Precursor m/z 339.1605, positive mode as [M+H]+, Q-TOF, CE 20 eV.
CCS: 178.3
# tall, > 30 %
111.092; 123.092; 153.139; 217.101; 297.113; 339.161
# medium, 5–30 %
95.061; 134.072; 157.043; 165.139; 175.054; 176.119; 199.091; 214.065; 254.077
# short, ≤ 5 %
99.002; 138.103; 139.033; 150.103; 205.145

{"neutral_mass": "338.1525", "formula": "C14H22N6O2S", "precursor_ion": "C14H23N6O2S+", "smiles": "CC(C)c1cnc(S(=O)(=O)Cc2nnnn2C2CC2)n1C(C)C"}
